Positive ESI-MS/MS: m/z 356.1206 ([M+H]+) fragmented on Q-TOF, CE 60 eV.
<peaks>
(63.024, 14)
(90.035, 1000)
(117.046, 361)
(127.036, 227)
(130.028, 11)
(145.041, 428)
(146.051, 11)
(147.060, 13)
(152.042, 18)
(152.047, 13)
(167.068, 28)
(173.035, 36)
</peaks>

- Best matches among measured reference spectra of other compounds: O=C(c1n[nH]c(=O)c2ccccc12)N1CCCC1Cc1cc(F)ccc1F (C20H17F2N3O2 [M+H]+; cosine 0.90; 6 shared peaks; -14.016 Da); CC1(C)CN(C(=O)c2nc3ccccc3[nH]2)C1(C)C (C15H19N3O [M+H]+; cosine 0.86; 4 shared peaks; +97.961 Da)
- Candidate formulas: C19H15F2N3O2 (+0.3 ppm), C20H19FNO2P (-1.2 ppm), C8H21Cl2F2N7O2 (+8.8 ppm); 86 CHNOPSFCl formulas within 10 ppm
- Molecular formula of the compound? C19H15F2N3O2
- Please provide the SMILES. c1cccc2c(C(=O)N3CC(Cc4ccc(F)c(F)c4)C3)n[nH]c(=O)c12
